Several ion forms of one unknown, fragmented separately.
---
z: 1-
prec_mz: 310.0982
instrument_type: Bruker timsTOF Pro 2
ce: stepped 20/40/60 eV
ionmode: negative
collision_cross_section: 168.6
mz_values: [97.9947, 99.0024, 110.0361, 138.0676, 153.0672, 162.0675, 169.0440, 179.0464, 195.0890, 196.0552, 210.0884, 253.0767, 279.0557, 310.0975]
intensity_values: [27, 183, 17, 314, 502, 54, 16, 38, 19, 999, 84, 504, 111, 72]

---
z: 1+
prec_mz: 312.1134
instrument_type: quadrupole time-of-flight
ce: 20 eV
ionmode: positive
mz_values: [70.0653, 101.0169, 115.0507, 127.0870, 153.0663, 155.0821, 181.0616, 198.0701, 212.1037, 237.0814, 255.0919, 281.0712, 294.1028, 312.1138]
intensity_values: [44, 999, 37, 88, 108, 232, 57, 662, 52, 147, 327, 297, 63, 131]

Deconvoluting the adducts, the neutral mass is 311.1055 from 310.0982 as [M-H]-; 311.1061 from 312.1134 as [M+H]+.
Question: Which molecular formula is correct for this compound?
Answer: C12H17N5O3S
Question: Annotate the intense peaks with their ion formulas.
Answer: from the [M-H]- precursor, 253.0767 C10H13N4O2S-; 196.0552 C8H10N3OS-; 153.0672 C7H9N2O2-; 138.0676 C6H8N3O-; 99.0024 C3H3N2S-
Question: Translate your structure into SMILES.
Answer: CNC(=O)NCC(=O)N1CCCC1C(=O)Nc1nccs1
Question: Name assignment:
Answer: 1-{2-[(methylcarbamoyl)amino]acetyl}-N-(1,3-thiazol-2-yl)pyrrolidine-2-carboxamide
